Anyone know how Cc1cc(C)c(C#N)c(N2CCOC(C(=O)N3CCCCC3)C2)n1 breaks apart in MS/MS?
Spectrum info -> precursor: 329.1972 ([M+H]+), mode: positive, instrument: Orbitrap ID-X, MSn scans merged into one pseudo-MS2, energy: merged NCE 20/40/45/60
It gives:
Peak m/z: 86.0963, 104.0493, 160.0868, 172.0869, 174.1026, 188.1182, 216.1133, 329.1969
Intensity: 0.075, 0.083, 0.324, 0.070, 0.456, 0.226, 0.710, 1.000
ion: C5H12N+, C7H6N+, C9H10N3+, C10H10N3+, C10H12N3+, C11H14N3+, C12H14N3O+, C18H25N4O2+
